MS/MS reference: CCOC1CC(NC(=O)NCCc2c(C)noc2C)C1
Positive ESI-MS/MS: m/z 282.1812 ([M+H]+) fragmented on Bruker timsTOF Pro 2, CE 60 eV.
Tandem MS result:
Tall (> 30 %):
70.0652 [C4H8N+], 82.0652 [C5H8N+]
Medium (5–30 %):
67.0416 [C4H5N+], 71.0496 [C4H7O+], 107.0610 [C6H7N2+], 124.0760 [C7H10NO+]
Short (≤ 5 %):
66.0333 [C4H4N+], 81.0575 [C5H7N+], 99.0816 [C6H11O+], 124.0721
